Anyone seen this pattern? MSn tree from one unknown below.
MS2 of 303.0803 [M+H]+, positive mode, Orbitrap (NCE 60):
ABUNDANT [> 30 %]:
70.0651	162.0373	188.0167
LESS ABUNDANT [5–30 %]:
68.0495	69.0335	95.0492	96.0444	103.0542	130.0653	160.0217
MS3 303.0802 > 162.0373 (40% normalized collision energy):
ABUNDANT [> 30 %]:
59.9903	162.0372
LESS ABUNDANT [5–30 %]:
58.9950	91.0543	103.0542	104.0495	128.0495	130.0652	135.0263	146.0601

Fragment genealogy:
C15H15N2O3S+ -(C6H7NO3)-> C9H8NS+
Best-fit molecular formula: C15H14N2O3S. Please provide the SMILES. O=C(O)C1CCN(C(=O)c2cc(-c3ccccc3)ns2)C1.
